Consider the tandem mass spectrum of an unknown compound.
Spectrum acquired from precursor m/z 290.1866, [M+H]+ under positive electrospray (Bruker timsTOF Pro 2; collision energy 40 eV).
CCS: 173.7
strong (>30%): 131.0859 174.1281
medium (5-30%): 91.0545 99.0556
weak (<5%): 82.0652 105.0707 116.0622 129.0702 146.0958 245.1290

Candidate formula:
C16H23N3O2
Molecular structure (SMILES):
CCNC(=O)NC(=O)C(C)N1CCC(c2ccccc2)C1
So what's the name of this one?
3-ethyl-1-[2-(3-phenylpyrrolidin-1-yl)propanoyl]urea
